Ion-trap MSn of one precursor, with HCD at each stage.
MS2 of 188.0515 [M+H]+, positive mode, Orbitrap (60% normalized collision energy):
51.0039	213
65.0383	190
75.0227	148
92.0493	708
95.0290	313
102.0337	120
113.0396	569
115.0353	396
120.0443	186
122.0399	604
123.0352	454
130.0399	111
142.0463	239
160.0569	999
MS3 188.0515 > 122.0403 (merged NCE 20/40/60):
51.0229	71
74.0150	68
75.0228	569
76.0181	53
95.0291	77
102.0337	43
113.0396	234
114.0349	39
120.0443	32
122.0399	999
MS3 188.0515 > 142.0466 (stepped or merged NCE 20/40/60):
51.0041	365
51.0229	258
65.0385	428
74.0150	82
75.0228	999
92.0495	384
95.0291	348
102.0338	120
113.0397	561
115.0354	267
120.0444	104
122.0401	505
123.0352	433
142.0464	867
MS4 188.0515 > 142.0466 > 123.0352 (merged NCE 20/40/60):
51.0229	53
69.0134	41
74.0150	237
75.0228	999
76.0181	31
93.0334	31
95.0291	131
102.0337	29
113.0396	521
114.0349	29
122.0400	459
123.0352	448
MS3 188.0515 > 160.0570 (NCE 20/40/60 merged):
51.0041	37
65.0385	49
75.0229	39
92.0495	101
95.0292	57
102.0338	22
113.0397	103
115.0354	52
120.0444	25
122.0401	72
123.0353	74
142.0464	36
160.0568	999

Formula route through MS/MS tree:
C8H8F2NO2+ -(CH3FO2)-> C7H5FN+
C8H8F2NO2+ -(CH2O2)-> C7H6F2N+
C8H8F2NO2+ -(CO)-> C7H8F2NO+
Based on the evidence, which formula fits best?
C8H7F2NO2
Elucidated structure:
Cc1cc(C(=O)O)ncc1C(F)F
